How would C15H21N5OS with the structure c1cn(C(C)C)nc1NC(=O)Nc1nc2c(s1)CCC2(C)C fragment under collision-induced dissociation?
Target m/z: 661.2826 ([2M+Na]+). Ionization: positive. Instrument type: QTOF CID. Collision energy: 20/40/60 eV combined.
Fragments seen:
148.085 5 C6H11N3Na+
174.065 3 C7H9N3NaO+
191.062 30 C8H12N2NaS+
342.137 100 C15H21N5NaOS+
